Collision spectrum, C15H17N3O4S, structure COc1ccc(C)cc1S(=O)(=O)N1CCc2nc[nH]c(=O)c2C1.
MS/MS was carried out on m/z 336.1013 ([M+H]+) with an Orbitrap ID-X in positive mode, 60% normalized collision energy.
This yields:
53.038 6
65.038 6
68.049 15
80.049 12
91.054 53 C7H7+
93.069 10 C7H9+
95.049 14
95.060 6 C5H7N2+
96.044 18
109.064 14 C7H9O+
123.055 100 C6H7N2O+
150.066 8 C7H8N3O+
